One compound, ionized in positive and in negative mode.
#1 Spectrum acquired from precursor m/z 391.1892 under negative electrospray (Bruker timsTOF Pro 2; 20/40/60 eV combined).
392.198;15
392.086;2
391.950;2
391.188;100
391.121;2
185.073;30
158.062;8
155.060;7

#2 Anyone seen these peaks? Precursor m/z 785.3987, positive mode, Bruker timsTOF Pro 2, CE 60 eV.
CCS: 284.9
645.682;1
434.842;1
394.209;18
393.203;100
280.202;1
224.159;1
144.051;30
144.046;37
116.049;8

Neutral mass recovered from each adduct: 392.1965 from 391.1892 as [M-H]-, 392.1957 from 785.3987 as [2M+H]+.
{"formula": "C21H24N6O2", "fragments": "from the [2M+H]+ precursor, 393.203 C21H25N6O2+, 144.046 C9H6NO+, 116.049 C8H6N+", "smiles": "O=C(c1cccc2[nH]ccc12)N1CCN(c2cc(N3CCOCC3)ncn2)CC1"}
